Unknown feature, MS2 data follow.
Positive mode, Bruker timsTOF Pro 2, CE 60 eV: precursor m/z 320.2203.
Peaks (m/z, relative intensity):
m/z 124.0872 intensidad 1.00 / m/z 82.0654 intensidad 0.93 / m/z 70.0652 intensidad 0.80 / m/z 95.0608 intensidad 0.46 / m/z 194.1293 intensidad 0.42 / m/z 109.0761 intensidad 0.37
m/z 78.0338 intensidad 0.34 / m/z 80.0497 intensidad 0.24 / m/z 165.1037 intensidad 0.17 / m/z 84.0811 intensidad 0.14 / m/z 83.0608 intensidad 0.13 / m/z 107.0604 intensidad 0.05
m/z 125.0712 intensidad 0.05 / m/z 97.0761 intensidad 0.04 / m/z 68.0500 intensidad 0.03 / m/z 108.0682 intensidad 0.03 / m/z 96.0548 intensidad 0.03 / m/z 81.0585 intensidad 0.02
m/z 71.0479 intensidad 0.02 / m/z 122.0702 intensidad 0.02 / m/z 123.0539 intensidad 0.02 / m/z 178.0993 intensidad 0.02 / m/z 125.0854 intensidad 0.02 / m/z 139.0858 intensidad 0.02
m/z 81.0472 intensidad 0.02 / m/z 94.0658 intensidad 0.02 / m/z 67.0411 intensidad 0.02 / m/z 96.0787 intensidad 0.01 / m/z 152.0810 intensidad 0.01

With [M+H]+ as the ion type, we get M = 320.2203 - 1.0073 = 319.2130.
Even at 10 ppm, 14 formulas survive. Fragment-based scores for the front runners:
C12H26FN7O2 -0.6 ppm, 80%
C13H30N5O2P -2.2 ppm, 89%
C15H25N7O +3.0 ppm, 93%
C19H29NO3 -5.4 ppm, 45%
C12H29N7OS -7.5 ppm, 78%
Final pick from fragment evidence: C15H25N7O, at +3.0 ppm, RDBE 7.
Diagnostic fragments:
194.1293 C10H16N3O+, loss of C5H10N4
165.1037 C9H13N2O+, loss of C6H13N5
124.0872 C6H10N3+, loss of C9H16N4O
109.0761 C6H9N2+, loss of C9H17N5O
95.0608 C5H7N2+, loss of C10H19N5O
84.0811 C5H10N+, loss of C10H16N6O
82.0654 C5H8N+, loss of C10H18N6O
80.0497 C5H6N+, loss of C10H20N6O
70.0652 C4H8N+, loss of C11H18N6O; pyrrolinium (proline/pyrrolidine immonium)
Annotated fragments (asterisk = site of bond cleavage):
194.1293 *CN1CCCC1c1noc(C(C)C)n1
165.1037 *CCCC(*)c1noc(C(C)C)n1
84.0811 *CN1CCCC1*
82.0654 *CN1CCCC1*
The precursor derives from 1-butyl-5-({2-[5-(propan-2-yl)-1,2,4-oxadiazol-3-yl]pyrrolidin-1-yl}methyl)-1H-1,2,3,4-tetrazole (C15H25N7O), SMILES CCCCn1nnnc1CN1CCCC1c1noc(C(C)C)n1.
